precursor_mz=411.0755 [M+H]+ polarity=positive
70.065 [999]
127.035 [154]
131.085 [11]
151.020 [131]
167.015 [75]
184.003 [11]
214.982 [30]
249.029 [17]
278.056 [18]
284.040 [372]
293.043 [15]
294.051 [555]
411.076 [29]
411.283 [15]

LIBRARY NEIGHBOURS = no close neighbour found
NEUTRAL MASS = 410.0683
CANDIDATE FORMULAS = C17H16F2N4O2S2 (-0.1 ppm), C12H17ClF2N8S2 (+2.0 ppm), C10H13F6N6O3P (-2.1 ppm), C21H15ClN2O5 (+3.1 ppm); 125 CHNOPSFCl formulas within 5 ppm
FORMULA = C17H16F2N4O2S2
PRECURSOR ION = C17H17F2N4O2S2+
FRAGMENTS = 284.040 C10H12N4O2S2+, 127.035 C7H5F2+, 70.065 C4H8N+
RDBE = 11
SMILES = C1CCCN1S(=O)(=O)c1cccn2c(SCc3cc(F)cc(F)c3)nnc12
NAME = 1-[(3-{[(3,5-DIFLUOROPHENYL)METHYL]SULFANYL}-[1,2,4]TRIAZOLO[4,3-A]PYRIDIN-8-YL)SULFONYL]PYRROLIDINE
INSTRUMENT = Orbitrap ID-X
COLLISION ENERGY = 45% (normalized)
